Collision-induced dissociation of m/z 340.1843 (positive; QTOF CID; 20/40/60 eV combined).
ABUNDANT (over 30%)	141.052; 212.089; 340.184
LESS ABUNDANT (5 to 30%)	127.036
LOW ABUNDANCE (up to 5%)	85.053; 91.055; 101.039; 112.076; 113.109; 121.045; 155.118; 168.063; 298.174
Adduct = [M+H]+
Precursor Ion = C17H24F2N3O2+
Fragments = 212.089 C11H12F2NO+; 141.052 C8H7F2+; 127.036 C7H5F2+
Formula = C17H23F2N3O2
Smiles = CC(=O)N1CCN(CCNC(=O)CCc2cccc(F)c2F)CC1
